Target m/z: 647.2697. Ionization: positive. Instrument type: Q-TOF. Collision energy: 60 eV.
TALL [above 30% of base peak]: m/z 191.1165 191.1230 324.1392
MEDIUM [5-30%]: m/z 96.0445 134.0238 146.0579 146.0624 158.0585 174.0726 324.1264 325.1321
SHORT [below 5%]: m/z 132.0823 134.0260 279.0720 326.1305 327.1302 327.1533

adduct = [2M+H]+
formula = C15H21N3O3S
fragments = 191.1230 C8H19N2OS+, 191.1165 C11H15N2O+, 146.0624 C6H12NOS+, 134.0260 C4H8NO2S+, 96.0445 C5H6NO+
rdbe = 7
smiles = CCN1C(=O)CC(CNS(=O)(=O)C2CC2)C1c1cccnc1
